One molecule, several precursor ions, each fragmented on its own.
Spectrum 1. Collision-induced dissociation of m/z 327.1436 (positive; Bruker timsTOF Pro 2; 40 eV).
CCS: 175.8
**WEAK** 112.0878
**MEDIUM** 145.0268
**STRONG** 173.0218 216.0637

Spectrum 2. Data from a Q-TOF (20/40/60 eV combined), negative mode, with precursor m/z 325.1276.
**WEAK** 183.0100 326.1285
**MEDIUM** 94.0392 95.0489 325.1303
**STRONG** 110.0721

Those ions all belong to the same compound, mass 326.1363 from 327.1436 as [M+H]+; 326.1349 from 325.1276 as [M-H]-.
1. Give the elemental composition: C15H17F3N4O
2. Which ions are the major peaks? from the [M+H]+ precursor, 216.0637 C10H9F3NO+; 173.0218 C8H4F3O+; 145.0268 C7H4F3+
3. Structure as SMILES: CC(C)c1nncn1CCNC(=O)c1ccc(C(F)(F)F)cc1
